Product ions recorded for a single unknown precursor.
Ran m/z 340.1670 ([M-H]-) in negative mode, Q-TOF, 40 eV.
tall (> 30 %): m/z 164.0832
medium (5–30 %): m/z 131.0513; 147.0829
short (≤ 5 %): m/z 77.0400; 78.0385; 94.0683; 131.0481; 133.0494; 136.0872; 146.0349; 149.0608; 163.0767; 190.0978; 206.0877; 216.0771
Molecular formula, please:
C19H23N3O3
Give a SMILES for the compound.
Cn1nc2c(cc1=O)CN(C(=O)C(C)(O)CCc1ccccc1)CC2
